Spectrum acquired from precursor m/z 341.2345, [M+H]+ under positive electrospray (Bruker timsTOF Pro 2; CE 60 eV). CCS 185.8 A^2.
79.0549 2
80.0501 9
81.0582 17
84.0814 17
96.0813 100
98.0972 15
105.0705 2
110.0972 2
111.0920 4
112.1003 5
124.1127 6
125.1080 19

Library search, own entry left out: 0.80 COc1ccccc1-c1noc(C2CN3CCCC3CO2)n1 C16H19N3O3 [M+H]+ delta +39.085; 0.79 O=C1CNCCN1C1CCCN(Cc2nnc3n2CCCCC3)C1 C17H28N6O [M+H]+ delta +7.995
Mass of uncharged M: 340.2263
Provide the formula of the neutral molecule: C20H28N4O
What's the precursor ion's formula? C20H29N4O+
Main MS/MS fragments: 125.1080 C7H13N2+, 98.0972 C6H12N+, 96.0813 C6H10N+, 84.0814 C5H10N+, 81.0582 C5H7N+
Please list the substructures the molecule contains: tertiary amine; benzene ring; pyrrolidine
2D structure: Cc1ccccc1Cc1nnc(CN2CC(N3CCCC3)CC2C)o1
